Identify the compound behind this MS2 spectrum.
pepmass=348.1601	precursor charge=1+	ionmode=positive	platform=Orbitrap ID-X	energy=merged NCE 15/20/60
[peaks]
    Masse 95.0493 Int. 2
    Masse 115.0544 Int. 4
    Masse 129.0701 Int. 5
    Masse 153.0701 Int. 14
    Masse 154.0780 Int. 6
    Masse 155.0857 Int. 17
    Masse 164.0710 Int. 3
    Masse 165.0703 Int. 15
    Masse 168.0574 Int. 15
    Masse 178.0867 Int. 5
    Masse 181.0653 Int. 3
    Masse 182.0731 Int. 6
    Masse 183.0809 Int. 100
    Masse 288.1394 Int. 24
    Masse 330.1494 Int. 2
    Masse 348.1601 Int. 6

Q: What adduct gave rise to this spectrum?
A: [M+H]+
Q: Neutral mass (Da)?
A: 347.1521
Q: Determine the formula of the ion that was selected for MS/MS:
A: C22H22NO3+
Q: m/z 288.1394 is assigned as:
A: C20H18NO+
Q: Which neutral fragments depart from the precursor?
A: C2H4O2 (acetic acid) to 288.1394
Q: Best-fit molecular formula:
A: C22H21NO3
Q: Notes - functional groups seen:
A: carboxylic acid; aniline nitrogen; benzene ring
Q: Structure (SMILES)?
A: O=C(O)CCc1ccc(NCc2cccc(Oc3ccccc3)c2)cc1
